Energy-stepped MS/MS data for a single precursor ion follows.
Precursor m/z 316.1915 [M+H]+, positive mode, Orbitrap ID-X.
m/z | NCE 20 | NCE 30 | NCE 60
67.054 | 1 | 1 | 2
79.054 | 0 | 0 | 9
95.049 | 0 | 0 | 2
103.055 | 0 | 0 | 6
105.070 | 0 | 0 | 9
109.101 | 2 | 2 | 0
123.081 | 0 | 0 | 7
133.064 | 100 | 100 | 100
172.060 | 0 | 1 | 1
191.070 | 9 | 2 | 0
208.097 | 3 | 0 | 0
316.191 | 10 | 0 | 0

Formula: C19H25NO3
Smiles: CCc1ccc(C(=O)OCC(=O)NCCC2=CCCCC2)cc1
